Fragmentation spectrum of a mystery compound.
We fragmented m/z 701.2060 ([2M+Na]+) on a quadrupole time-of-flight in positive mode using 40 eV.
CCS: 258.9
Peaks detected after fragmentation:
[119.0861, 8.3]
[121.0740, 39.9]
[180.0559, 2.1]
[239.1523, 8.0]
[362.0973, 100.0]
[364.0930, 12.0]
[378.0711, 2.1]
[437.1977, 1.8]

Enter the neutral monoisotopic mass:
339.1075
Write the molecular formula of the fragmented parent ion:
C30H42N6NaO4S4+
Assigned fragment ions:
119.0861 C9H11+
How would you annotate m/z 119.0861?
C9H11+
State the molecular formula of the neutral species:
C15H21N3O2S2
What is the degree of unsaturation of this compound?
7
Notes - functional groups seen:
sulfone; benzene ring
What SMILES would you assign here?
Cc1cccc(C)c1CS(=O)(=O)c1nnc(NCC(C)C)s1
